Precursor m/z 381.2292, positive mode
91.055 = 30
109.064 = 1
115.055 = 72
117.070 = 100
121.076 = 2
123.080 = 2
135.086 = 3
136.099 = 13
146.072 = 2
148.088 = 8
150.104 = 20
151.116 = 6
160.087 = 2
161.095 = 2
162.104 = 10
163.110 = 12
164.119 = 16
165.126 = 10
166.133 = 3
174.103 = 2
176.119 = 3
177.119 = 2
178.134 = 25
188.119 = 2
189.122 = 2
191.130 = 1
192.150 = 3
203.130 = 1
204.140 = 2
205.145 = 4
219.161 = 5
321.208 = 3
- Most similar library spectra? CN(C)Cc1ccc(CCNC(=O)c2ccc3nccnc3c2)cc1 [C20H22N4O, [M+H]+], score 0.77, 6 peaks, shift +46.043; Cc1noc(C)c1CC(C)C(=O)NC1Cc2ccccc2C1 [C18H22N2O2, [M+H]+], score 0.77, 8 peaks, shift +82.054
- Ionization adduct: [M+H]+
- Which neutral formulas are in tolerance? C22H28N4O2 (+1.8 ppm), C17H29ClN8 (+4.1 ppm), C17H28F4N4O (+5.3 ppm), C16H33ClN4O4 (+7.6 ppm), C18H24N10 (+8.9 ppm); 43 CHNOPSFCl formulas within 10 ppm
- Formula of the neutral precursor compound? C22H28N4O2
- Fragment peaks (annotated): 117.070 C9H9+; 115.055 C9H7+; 91.055 C7H7+
- Diagnostic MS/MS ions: 91.055 = benzyl/tropylium
- How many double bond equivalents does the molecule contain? 11
- Structure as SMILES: CC(C)(C)c1cc(N2CCN(CC=Cc3ccccc3)CC2)nc(C(=O)O)n1
- MS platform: Bruker timsTOF Pro 2
- CE: 60 eV
- CCS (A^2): 210.5
